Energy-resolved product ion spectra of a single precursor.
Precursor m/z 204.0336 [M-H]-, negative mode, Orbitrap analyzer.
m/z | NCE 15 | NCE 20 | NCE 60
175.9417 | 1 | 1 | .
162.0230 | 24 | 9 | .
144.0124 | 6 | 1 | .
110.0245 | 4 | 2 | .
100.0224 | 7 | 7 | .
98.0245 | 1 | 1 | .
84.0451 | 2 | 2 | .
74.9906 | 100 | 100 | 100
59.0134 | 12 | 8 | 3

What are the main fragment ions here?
162.0230 C5H8NO3S-, 74.9906 C2H3OS-, 59.0134 C2H3O2-
What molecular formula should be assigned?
C7H11NO4S
Compound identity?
Dacisteine
Which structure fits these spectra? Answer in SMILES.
CC(=O)NC(CSC(C)=O)C(=O)O
